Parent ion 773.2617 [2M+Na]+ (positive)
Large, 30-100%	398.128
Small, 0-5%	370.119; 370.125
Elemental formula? C17H21N5O3S. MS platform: Bruker timsTOF Pro 2. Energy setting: 40 eV. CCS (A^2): 261.1.
